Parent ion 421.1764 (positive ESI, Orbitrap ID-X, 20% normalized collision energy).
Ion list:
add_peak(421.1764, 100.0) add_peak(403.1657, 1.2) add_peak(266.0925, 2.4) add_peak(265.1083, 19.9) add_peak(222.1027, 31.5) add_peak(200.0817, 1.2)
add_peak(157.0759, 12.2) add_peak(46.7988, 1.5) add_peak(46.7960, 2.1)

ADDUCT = [M+H]+
FRAGMENTS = 265.1083 C15H13N4O+; 222.1027 C14H12N3+; 157.0759 C10H9N2+
FORMULA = C25H20N6O
GROUPS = amide; benzene ring; indole
SMILES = Cn1cc(C=NNC(=O)c2nc(-c3ccccc3)n(-c3ccccc3)n2)c2ccccc21
NAME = N'-[(1-methyl-1H-indol-3-yl)methylene]-1,5-diphenyl-1H-1,2,4-triazole-3-carbohydrazide
